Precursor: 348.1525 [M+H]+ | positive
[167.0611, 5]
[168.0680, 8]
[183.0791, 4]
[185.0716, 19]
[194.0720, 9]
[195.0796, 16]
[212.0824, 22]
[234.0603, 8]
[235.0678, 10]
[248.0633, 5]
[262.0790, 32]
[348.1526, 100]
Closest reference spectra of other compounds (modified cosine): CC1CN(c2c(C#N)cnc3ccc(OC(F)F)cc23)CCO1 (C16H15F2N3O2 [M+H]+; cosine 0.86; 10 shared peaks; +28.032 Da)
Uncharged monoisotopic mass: 347.1445
Predicted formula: C18H19F2N3O2
Translate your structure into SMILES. CC(C)C1CN(c2c(C#N)cnc3ccc(OC(F)F)cc23)CCO1
Which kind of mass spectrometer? Bruker timsTOF Pro 2
Energy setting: 20/40/60 eV combined
CCS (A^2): 179.3
